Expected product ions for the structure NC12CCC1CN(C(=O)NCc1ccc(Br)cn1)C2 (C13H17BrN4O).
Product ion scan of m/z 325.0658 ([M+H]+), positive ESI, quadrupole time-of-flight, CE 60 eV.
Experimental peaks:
77.039[86] = C6H5+; 79.055[94] = C6H7+; 80.050[27] = C5H6N+; 81.058[32] = C5H7N+; 85.041[21] = C3H5N2O+; 90.035[175] = C6H4N+; 91.042[208] = C6H5N+; 94.066[27] = C6H8N+; 96.082[55] = C6H10N+; 97.040[156] = C4H5N2O+; 116.934[23]; 142.950[288]; 169.961[999] = C6H5BrN+
